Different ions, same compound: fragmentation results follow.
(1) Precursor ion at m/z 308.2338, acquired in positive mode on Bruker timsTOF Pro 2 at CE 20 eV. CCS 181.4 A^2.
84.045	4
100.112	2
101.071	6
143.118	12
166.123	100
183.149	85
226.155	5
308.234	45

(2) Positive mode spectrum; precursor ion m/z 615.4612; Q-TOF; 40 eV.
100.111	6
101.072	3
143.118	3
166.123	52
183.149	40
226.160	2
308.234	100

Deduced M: 307.2265 from 308.2338 as [M+H]+, 307.2270 from 615.4612 as [2M+H]+.
What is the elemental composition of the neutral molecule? C17H29N3O2. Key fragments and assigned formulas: from the [2M+H]+ precursor, 308.234 C17H30N3O2+; 183.149 C10H19N2O+; 166.123 C10H16NO+; 143.118 C7H15N2O+; 100.111 C6H14N+. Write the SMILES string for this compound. O=C(NC1CCCCC1)NC1CC(=O)N(C2CCCCC2)C1. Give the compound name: 1-cyclohexyl-3-(1-cyclohexyl-5-oxopyrrolidin-3-yl)urea.
